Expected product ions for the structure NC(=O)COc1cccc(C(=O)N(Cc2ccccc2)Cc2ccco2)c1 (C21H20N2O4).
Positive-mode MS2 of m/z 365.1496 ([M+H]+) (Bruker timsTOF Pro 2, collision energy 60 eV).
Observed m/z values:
75.0235 4
77.0391 8
81.0340 100
91.0547 10
93.0340 8
94.0653 2
104.0500 3
105.0339 15
121.0289 22
122.0601 2
132.0449 5
133.0289 9
178.0503 7
